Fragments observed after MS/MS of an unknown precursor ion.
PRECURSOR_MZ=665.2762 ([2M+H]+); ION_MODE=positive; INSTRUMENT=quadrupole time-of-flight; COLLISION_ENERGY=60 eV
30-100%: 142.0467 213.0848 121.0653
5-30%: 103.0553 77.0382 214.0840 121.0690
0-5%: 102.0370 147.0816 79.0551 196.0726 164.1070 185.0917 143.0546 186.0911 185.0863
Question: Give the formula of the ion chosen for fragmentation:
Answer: C36H37F4N4O4+
Question: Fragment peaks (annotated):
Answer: 164.1070 C10H14NO+; 142.0467 C7H6F2N+; 121.0653 C8H9O+; 77.0382 C6H5+
Question: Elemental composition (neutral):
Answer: C18H18F2N2O2
Question: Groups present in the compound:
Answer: lactam, alcohol, secondary amine, benzene ring, aryl fluoride
Question: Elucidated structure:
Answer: O=C1C(NC(CO)c2ccccc2)CCN1c1c(F)cccc1F
